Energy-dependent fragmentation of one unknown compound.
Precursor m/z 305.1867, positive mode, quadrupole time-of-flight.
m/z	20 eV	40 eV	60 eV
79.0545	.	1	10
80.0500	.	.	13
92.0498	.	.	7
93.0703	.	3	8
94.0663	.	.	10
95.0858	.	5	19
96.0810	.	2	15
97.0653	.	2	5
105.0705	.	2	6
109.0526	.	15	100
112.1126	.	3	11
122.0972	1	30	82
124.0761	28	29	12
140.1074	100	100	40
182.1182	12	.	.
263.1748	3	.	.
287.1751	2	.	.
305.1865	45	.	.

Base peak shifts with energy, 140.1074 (C8H14NO+) first, then 109.0526 (C6H7NO+) at the top of the ramp.
Question: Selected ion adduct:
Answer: [M+H]+
Question: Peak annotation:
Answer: 182.1182 C10H16NO2+, 140.1074 C8H14NO+, 124.0761 C7H10NO+, 122.0972 C8H12N+, 112.1126 C7H14N+, 109.0526 C6H7NO+, 96.0810 C6H10N+, 95.0858 C7H11+
Question: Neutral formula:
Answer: C17H24N2O3
Question: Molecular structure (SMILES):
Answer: COc1ccccc1NC(=O)CCC1CCN(C(C)=O)CC1
